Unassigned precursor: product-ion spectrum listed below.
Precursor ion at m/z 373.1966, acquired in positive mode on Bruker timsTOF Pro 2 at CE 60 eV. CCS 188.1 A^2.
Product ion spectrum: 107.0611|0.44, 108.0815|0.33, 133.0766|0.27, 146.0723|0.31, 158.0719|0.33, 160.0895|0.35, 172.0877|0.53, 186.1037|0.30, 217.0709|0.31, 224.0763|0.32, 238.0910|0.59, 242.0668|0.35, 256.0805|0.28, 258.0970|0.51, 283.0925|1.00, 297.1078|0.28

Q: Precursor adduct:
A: [M+H]+
Q: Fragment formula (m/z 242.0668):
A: C9H7F3N5+
Q: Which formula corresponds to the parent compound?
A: C16H23F3N6O
Q: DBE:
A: 7
Q: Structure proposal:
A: Cc1c(N2CCN(CC(C)(C)O)CC2)nn2c(C(F)(F)F)nnc2c1C
